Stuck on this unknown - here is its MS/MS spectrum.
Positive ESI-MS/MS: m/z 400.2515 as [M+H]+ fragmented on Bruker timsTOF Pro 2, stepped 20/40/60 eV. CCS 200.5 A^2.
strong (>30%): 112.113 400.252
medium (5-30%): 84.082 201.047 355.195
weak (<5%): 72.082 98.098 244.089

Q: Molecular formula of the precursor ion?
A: C22H31FN5O+
Q: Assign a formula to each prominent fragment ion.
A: 355.195 C20H24FN4O+; 201.047 C11H6FN2O+; 112.113 C7H14N+; 98.098 C6H12N+; 84.082 C5H10N+
Q: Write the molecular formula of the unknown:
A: C22H30FN5O
Q: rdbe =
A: 10
Q: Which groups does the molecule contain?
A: amide; tertiary amine; benzene ring; pyrrolidine; pyrimidine; aryl fluoride
Q: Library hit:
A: N-[2-(dimethylamino)ethyl]-N-[(1-ethylpyrrolidin-2-yl)methyl]-2-fluoro-4-(pyrimidin-5-yl)benzamide
Q: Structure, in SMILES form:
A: CCN1CCCC1CN(CCN(C)C)C(=O)c1ccc(-c2cncnc2)cc1F
